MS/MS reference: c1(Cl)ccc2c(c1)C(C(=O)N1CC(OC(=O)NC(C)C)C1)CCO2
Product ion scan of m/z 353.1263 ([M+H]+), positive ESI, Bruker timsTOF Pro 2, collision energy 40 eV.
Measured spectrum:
167.0264 100 C9H8ClO+
139.0313 30 C8H8Cl+
132.0570 14
103.0546 10 C8H7+
160.0967 5
131.0495 3 C9H7O+
Ion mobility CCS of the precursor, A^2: 176.2
